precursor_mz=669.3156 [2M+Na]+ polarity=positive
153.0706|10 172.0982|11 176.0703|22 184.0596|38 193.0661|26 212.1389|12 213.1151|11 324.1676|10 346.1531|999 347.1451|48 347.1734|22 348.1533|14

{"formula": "C19H21N3O2", "precursor_ion": "C38H42N6NaO4+", "smiles": "N(C(=O)C1CCN(C(=O)CC)C1)c1ncccc1-c1ccccc1", "instrument": "Bruker timsTOF Pro 2", "collision_energy": "60 eV", "ccs": "252.4"}
